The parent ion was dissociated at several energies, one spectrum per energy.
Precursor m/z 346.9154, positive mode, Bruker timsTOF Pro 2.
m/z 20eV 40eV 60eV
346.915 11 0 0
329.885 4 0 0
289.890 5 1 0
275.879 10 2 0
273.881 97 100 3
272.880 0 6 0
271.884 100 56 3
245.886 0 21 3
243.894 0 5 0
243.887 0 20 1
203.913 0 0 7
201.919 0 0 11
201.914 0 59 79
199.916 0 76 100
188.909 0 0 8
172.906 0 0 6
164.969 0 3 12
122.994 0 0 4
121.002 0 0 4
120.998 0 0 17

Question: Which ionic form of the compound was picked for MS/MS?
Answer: [M+H]+
Question: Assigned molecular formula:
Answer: C10H7BrN2O3S2
Question: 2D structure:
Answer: NC(=O)COC(=O)c1csc(-c2cc(Br)cs2)n1
